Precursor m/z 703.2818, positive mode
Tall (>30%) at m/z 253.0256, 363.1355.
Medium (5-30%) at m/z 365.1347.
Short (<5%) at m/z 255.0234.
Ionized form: [2M+Na]+
Monoisotopic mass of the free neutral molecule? 340.1457
Candidate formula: C16H24N2O4S
Write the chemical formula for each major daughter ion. 253.0256 C8H10N2NaO4S+
Please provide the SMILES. CN(CC(=O)OC1CCCCCCC1)S(=O)(=O)c1cccnc1
MS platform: Bruker timsTOF Pro 2
CE: stepped 20/40/60 eV
CCS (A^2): 267.4
